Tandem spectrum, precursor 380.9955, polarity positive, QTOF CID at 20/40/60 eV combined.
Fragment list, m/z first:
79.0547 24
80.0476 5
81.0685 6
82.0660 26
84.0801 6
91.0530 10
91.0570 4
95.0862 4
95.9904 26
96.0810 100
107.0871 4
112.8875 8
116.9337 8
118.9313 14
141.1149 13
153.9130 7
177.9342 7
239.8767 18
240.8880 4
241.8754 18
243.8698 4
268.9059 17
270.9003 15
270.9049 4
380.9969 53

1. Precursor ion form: [M+H]+
2. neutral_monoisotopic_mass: 379.9864
3. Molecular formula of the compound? C12H17BrN2O3S2
4. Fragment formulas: 268.9059 C5H6BrN2O2S2+, 239.8767 C4H3BrNO2S2+, 141.1149 C8H15NO+, 96.0810 C6H10N+, 95.9904 C4H2NS+, 91.0530 C7H7+, 82.0660 C5H8N+, 79.0547 C6H7+
5. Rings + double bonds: 5
6. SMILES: Cc1nc(S(=O)(=O)N2CCC3(CCCOC3)C2)sc1Br
7. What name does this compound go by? 2-[(5-bromo-4-methyl-1,3-thiazol-2-yl)sulfonyl]-7-oxa-2-azaspiro[4.5]decane
